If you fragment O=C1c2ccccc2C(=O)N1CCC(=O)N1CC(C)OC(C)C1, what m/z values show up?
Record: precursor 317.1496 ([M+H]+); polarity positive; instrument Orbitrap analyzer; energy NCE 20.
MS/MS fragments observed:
116.1068:23[C6H14NO+] 160.0391:25[C9H6NO2+] 202.0497:100[C11H8NO3+] 317.1496:53[C17H21N2O4+]
